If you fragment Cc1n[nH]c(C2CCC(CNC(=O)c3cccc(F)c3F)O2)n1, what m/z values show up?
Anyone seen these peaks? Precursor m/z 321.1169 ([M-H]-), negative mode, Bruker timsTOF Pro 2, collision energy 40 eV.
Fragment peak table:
73.0086 2 C6H-
93.0146 16 C6H2F-
108.0564 3 C5H6N3-
110.0364 5 C4H4N3O-
113.0208 56 C6H3F2-
121.0651 4
122.0724 100 C6H8N3-
150.0363 8 C8H5FNO-
178.0322 3 C9H5FNO2-
